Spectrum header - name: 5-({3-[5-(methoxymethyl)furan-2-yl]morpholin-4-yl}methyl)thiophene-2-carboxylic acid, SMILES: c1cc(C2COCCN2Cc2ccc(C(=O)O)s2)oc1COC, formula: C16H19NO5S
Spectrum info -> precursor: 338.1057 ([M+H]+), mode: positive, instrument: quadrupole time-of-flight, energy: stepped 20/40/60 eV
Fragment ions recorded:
85.011   32 C4H5S+ / 97.011   82 C5H5S+
107.050   43 C7H7O+ / 113.006   204 C5H5OS+
123.045   46 C7H7O2+ / 141.001   999 C6H5O2S+
142.998   61 / 184.044   515 C8H10NO2S+
186.040   30 / 263.038   24 C13H11O4S+
Ion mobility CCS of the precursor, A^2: 176.1
